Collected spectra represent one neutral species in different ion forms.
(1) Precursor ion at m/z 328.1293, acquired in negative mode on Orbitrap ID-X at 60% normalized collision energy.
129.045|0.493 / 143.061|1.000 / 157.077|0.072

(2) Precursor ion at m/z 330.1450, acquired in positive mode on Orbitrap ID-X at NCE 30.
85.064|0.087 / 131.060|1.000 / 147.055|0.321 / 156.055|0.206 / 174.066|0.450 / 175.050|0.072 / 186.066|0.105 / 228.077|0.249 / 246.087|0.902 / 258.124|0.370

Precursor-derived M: 329.1366 from 328.1293 as [M-H]-, 329.1377 from 330.1450 as [M+H]+.
Question: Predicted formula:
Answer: C17H19N3O4
Question: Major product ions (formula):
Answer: from the [M+H]+ precursor, 258.124 C14H16N3O2+, 246.087 C12H12N3O3+, 228.077 C12H10N3O2+, 174.066 C9H8N3O+, 131.060 C8H7N2+
Question: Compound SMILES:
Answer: C1COCCC1N(CCC(=O)O)C(=O)c1nccc2cccnc12
